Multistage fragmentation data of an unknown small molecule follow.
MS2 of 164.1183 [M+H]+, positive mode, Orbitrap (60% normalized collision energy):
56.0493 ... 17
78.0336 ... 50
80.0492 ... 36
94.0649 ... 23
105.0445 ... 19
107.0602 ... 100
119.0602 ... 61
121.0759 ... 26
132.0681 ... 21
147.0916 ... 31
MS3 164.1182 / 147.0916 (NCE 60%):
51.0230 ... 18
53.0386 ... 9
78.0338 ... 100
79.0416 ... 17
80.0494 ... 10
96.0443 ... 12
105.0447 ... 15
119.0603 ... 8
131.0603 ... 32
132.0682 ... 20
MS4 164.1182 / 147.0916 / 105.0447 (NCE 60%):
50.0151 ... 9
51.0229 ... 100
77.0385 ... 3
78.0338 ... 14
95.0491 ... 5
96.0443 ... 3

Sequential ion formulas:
C9H14N3+, minus H3N gives C9H11N2+, minus C3H6 gives C6H5N2+
Question: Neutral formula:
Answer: C9H13N3
Question: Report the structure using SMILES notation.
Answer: NC1CCN(c2cccnc2)C1
